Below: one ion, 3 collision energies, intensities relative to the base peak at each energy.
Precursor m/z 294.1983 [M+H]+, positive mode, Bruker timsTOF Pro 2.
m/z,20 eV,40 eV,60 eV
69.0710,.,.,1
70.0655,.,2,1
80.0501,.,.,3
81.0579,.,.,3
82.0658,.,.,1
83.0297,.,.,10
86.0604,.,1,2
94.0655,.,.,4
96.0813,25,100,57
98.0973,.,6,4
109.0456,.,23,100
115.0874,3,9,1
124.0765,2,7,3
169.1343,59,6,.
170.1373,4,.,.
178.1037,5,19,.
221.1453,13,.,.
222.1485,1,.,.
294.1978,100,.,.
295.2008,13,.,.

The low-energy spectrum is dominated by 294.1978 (C16H25FN3O+), the high-energy spectrum by 109.0456 (C7H6F+).
Q: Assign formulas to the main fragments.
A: 221.1453 C13H18FN2+, 178.1037 C11H13FN+, 169.1343 C9H17N2O+, 109.0456 C7H6F+, 96.0813 C6H10N+
Q: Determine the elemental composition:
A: C16H24FN3O
Q: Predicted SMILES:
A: N(C)(C)C(=O)CN1CCC(NCc2ccccc2F)CC1
Q: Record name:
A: 2-(4-{[(2-fluorophenyl)methyl]amino}piperidin-1-yl)-N,N-dimethylacetamide
